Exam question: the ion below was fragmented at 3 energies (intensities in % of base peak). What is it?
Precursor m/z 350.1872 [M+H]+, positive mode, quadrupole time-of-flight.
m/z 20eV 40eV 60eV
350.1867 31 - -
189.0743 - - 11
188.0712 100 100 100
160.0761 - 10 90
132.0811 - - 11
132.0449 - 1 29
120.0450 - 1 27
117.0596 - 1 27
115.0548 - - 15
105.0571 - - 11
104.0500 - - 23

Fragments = 188.0712 C11H10NO2+, 160.0761 C10H10NO+, 132.0811 C9H10N+, 132.0449 C8H6NO+, 120.0450 C7H6NO+, 117.0596 C8H7N+, 115.0548 C9H7+, 104.0500 C7H6N+
Formula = C21H23N3O2
Smiles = c1(N2CCCC2=O)ccc(C(=O)N2CCC(c3ccccn3)CC2)cc1
